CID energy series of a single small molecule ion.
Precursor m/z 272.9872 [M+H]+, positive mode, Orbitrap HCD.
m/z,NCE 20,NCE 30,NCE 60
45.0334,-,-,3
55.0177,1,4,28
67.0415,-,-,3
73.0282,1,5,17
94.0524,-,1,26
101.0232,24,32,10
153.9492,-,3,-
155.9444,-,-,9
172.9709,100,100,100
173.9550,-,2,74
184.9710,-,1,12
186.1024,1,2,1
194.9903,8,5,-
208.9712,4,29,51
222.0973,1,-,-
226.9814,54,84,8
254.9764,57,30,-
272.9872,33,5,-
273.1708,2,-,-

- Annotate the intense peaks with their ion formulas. 254.9764 C9H8BrN2O2+, 226.9814 C8H8BrN2O+, 208.9712 C8H6BrN2+, 184.9710 C6H6BrN2+, 172.9709 C5H6BrN2+, 101.0232 C4H5O3+, 94.0524 C5H6N2+, 73.0282 C3H5O2+
- Which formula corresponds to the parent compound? C9H9BrN2O3
- Any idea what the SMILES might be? O=C(O)CCC(=O)Nc1ccc(Br)cn1
- What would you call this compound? Bikinin
